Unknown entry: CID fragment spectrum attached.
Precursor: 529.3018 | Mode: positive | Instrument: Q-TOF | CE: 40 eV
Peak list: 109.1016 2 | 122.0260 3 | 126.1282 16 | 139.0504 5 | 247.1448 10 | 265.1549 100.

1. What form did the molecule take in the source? [2M+H]+
2. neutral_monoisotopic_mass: 264.1474
3. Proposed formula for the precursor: C28H41N4O6+
4. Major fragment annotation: 265.1549 C14H21N2O3+; 247.1448 C14H19N2O2+; 139.0504 C6H7N2O2+; 126.1282 C8H16N+; 122.0260 C6H4NO2+
5. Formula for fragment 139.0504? C6H7N2O2+
6. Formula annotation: C14H20N2O3
7. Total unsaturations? 6
8. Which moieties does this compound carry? amide, alcohol, pyridine, piperidine
9. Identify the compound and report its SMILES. CCC1(CO)CCCN(C(=O)c2cccc(=O)[nH]2)C1
